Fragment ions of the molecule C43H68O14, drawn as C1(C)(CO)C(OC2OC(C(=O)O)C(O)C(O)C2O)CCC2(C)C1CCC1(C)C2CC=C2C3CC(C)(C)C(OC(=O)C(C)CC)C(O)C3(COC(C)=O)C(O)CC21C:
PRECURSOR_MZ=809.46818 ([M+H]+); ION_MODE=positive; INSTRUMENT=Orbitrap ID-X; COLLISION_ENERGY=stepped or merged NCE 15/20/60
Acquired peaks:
#Ion m/z | Int. | assignment
91.05399 | 0.30 | C7H7+
105.06956 | 0.45 | C8H9+
119.08531 | 0.48 | C9H11+
145.10107 | 0.37 | C11H13+
175.14834 | 0.29 | C13H19+
189.16346 | 0.29 | C14H21+
197.13257 | 0.41 | C15H17+
205.15858 | 0.58 | C14H21O+
207.17439 | 0.33 | C14H23O+
211.14807 | 0.92 | C16H19+
229.15881 | 0.71 | C16H21O+
359.27364 | 0.32 | 
377.28403 | 0.54 | 
417.31564 | 1.00 | 
435.32618 | 0.94 | C30H43O2+
611.35741 | 0.62 | C36H51O8+
